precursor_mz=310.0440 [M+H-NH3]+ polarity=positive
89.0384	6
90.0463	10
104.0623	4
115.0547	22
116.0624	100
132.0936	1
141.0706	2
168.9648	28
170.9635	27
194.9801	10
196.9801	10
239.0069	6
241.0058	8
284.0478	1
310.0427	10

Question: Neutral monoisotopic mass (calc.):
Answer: 326.0630
Question: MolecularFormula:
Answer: C14H19BrN2O2
Question: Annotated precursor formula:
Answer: C14H17BrNO2+
Question: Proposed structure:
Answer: CN(CC(N)=O)C(=O)CCCCc1ccc(Br)cc1
Question: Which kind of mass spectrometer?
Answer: Bruker timsTOF Pro 2
Question: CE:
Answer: stepped 20/40/60 eV
Question: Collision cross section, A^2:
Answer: 155.0
